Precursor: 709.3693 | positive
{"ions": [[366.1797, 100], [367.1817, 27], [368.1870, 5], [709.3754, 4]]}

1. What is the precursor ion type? [2M+Na]+
2. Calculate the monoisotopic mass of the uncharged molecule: 343.1896
3. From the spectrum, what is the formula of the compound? C19H25N3O3
4. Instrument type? Bruker timsTOF Pro 2
5. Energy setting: 20 eV
6. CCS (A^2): 279.8
